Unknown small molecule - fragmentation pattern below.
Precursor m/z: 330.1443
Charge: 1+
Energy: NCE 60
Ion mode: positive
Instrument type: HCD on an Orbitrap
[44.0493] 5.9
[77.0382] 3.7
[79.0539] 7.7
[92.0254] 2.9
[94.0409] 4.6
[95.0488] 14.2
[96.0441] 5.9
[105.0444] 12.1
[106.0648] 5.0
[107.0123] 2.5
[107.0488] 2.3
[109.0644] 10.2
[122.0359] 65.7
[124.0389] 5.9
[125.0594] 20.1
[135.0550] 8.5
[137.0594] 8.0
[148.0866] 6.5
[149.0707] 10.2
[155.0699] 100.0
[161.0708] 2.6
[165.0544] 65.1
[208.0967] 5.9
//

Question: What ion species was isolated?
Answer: [M+H]+
Question: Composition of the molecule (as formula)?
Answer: C17H19N3O4
Question: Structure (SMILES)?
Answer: COc1cc(OC)cc(C(=O)NCCNC(=O)c2ccccn2)c1
Question: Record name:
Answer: N-{2-[(3,5-dimethoxybenzoyl)amino]ethyl}-2-pyridinecarboxamide
